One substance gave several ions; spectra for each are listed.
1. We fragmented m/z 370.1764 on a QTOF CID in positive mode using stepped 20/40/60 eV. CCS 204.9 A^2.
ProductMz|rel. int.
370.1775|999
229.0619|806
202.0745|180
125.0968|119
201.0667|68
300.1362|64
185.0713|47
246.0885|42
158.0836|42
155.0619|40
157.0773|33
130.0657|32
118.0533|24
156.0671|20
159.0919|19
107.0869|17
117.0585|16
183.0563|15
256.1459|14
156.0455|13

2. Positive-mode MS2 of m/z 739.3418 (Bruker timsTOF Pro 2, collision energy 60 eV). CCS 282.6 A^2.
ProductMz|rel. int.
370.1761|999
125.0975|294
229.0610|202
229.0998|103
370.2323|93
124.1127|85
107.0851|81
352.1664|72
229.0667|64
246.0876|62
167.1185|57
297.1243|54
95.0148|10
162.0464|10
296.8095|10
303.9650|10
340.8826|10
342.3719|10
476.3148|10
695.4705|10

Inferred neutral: 369.1691 from 370.1764 as [M+H]+; 369.1673 from 739.3418 as [2M+H]+
- Provide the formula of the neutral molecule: C20H23N3O4
- Can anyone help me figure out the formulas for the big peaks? from the [2M+H]+ precursor, 370.1761 C20H24N3O4+, 229.0610 C12H9N2O3+, 125.0975 C8H13O+, 124.1127 C8H14N+, 107.0851 C8H11+
- Structure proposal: O=C(O)c1cnn(-c2ccc(C(=O)NC3C4CCOC4C3(C)C)cc2)c1C
- What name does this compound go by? 1-[4-({7,7-dimethyl-2-oxabicyclo[3.2.0]heptan-6-yl}carbamoyl)phenyl]-5-methyl-1H-pyrazole-4-carboxylic acid
